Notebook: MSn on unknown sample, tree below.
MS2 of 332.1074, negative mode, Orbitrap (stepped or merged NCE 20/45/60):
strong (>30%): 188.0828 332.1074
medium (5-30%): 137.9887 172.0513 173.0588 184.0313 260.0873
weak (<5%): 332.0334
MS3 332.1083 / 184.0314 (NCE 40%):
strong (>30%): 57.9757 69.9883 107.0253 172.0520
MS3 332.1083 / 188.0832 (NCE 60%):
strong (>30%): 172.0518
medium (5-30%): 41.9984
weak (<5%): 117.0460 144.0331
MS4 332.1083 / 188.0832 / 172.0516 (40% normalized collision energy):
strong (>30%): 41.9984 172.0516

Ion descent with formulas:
C16H18N3O3S-, minus C9H10NO gives C7H8N2O2S-
ADDUCT	[M-H]-
FORMULA	C16H19N3O3S
SMILES	CCOC(=O)c1sc(NC(=O)c2ccc(N(C)C)cc2)nc1C
